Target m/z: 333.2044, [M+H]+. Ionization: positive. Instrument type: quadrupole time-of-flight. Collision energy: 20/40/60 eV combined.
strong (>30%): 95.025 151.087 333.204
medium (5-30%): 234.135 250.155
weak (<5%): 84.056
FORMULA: C16H24N6O2
SMILES: C1(c2nncn2C)CC(OC)CN1C(=O)c1cnn(CC(C)C)c1
